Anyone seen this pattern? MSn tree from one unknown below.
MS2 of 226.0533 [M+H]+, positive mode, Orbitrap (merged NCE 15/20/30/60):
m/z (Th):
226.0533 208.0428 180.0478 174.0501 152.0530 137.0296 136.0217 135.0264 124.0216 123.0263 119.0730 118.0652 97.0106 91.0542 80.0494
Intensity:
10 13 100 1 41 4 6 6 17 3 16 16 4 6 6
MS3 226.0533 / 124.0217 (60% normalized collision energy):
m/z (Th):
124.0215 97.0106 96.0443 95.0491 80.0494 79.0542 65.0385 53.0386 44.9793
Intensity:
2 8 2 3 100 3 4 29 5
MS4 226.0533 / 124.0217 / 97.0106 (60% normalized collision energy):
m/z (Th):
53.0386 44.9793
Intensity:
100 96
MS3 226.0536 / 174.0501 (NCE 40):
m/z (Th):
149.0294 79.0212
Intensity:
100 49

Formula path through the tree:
C10H12NO3S+, minus C4H6O3 gives C6H6NS+, minus CHN gives C5H5S+
Formula: C10H11NO3S
Smiles: O=C(O)CN1C(=O)CCCc2sccc21
